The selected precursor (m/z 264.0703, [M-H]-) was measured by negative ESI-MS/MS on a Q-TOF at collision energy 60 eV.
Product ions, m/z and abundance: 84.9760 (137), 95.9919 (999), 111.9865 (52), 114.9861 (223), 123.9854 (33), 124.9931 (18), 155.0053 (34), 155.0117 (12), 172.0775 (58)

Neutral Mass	265.0773
Fragments	155.0053 C6H5NO2S-, 123.9854 C5H2NOS-, 111.9865 C4H2NOS-, 95.9919 C4H2NS-
Formula	C13H15NO3S
Groups	ester, amide, methoxy, thiophene
Smiles	COC(=O)c1csc(NC(=O)C2C3CCCC32)c1
Name	methyl 5-{bicyclo[3.1.0]hexane-6-amido}thiophene-3-carboxylate
